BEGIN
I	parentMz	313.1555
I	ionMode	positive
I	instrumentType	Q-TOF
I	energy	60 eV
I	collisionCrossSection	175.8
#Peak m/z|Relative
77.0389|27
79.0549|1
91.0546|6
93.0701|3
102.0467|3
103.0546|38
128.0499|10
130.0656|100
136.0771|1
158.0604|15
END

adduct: [M+H]+
fragments: 158.0604 C10H8NO+; 130.0656 C9H8N+; 128.0499 C9H6N+; 103.0546 C8H7+; 91.0546 C7H7+; 77.0389 C6H5+
formula: C18H20N2O3
smiles: Cn1ccc2c(C(=O)N3CCC4(CC3)CC4C(=O)O)cccc21
